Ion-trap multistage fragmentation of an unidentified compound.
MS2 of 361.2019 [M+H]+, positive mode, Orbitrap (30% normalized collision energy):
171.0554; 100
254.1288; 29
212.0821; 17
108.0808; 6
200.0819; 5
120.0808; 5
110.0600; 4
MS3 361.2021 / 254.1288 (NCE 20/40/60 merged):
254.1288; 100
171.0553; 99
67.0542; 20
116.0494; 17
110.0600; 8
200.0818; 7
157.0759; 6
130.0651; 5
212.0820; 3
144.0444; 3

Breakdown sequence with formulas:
C22H25N4O+, minus C7H9N gives C15H16N3O+
Question: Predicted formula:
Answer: C22H24N4O
Question: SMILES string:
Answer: CN(c1ccccc1)C1CCN(C(=O)c2ccnn2-c2ccccc2)CC1
Question: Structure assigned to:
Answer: N-methyl-N-phenyl-1-(1-phenyl-1H-pyrazole-5-carbonyl)piperidin-4-amine
